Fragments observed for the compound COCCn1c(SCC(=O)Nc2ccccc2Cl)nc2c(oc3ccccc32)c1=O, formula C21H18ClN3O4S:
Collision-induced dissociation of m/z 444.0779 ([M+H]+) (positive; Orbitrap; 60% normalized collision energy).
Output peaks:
strong (>30%): 59.0488 [C3H7O+] 100.0865 172.0393 190.0498
medium (5-30%): 201.9954 [C10H4NO2S+] 231.0225 [C11H7N2O2S+] 243.0226 [C12H7N2O2S+] 259.0175 [C12H7N2O3S+]
